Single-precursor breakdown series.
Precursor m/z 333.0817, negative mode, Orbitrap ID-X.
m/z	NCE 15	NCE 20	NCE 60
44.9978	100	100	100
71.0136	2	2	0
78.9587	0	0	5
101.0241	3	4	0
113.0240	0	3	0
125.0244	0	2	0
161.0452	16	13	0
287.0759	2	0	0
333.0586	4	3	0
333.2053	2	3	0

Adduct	[M+HCOO]-
Fragments	161.0452 C6H9O5-, 44.9978 CHO2-
Formula	C12H16O8
Smiles	Cc1occc(=O)c1OC1OC(CO)C(O)C(O)C1O
Name	Dianthoside
